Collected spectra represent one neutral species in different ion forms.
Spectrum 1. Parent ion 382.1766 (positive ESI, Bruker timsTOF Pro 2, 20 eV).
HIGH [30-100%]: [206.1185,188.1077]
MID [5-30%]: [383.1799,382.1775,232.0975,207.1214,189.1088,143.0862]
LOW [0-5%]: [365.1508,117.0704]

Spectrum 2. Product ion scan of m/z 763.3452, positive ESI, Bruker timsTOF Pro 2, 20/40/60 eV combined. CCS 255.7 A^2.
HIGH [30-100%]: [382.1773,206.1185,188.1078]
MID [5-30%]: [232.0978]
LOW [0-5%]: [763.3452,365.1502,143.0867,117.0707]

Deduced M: 381.1693 from 382.1766 as [M+H]+; 381.1690 from 763.3452 as [2M+H]+.
formula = C21H23N3O4
fragments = from the [2M+H]+ precursor, 382.1773 C21H24N3O4+; 232.0978 C13H14NO3+; 206.1185 C12H16NO2+; 188.1078 C12H14NO+; 143.0867 C11H11+
smiles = NC(=O)c1ccc(CNC(=O)N2CCC(c3ccccc3C(=O)O)CC2)cc1
